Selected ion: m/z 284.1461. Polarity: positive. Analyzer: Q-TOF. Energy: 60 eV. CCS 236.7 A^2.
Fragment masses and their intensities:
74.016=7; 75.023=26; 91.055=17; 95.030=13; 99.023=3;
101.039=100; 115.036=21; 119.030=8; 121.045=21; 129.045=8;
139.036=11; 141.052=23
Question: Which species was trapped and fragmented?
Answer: [M+H]+
Question: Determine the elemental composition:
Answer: C15H19F2NO2
Question: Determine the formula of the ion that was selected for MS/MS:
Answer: C15H20F2NO2+
Question: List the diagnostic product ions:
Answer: 91.055 = benzyl/tropylium
Question: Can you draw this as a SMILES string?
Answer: CC1CC(C)C(C(=O)NC(C)c2ccc(F)c(F)c2)O1
